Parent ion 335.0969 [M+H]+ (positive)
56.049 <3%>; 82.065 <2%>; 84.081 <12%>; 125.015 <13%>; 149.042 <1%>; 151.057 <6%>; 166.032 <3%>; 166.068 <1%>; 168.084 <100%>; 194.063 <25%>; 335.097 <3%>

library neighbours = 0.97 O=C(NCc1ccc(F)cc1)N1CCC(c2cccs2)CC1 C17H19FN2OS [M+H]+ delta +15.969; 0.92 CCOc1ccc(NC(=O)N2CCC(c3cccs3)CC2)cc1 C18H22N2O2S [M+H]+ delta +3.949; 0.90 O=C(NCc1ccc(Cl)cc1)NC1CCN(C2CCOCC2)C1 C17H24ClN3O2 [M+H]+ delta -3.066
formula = C17H19ClN2OS
precursor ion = C17H20ClN2OS+
smiles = O=C(NCc1ccc(Cl)cc1)N1CCC(c2ccsc2)CC1
instrument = Orbitrap ID-X
collision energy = NCE 30%
